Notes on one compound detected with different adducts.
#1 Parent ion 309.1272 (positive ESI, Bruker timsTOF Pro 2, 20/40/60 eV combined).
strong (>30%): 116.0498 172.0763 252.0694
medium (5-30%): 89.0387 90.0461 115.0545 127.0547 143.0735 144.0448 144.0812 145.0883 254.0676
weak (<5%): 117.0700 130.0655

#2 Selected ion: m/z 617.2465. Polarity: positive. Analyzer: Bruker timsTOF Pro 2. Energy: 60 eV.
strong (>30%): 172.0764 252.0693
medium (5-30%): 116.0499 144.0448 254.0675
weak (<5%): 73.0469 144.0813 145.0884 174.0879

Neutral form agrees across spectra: 308.1199 from 309.1272 as [M+H]+; 308.1196 from 617.2465 as [2M+H]+.
{"formula": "C15H20N2O3S", "fragments": "from the [2M+H]+ precursor, 252.0693 C12H14NO3S+; 172.0764 C11H10NO+; 144.0813 C10H10N+; 144.0448 C9H6NO+; 116.0499 C8H6N+", "smiles": "C1CC1N(Cc1ccc(C(=O)NC2CC2)cc1)S(C)(=O)=O", "name": "N-cyclopropyl-4-[(N-cyclopropylmethanesulfonamido)methyl]benzamide"}
